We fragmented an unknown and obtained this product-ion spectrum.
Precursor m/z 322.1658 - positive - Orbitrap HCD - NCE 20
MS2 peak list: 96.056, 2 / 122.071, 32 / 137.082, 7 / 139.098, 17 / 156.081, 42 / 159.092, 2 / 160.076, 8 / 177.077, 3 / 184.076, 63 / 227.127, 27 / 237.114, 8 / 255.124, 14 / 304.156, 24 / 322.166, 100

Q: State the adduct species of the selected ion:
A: [M+H]+
Q: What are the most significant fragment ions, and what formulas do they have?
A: 304.156 C18H18N5+; 184.076 C12H10NO+; 156.081 C11H10N+; 139.098 C6H11N4+; 122.071 C6H8N3+
Q: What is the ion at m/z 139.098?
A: C6H11N4+
Q: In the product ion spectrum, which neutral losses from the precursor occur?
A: H2O (water) to 304.156
Q: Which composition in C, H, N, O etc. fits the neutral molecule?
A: C18H19N5O
Q: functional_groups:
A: amide, benzene ring, pyrimidine
Q: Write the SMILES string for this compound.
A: c1(C(C(=O)NCCNc2ncccn2)n2cccc2)ccccc1
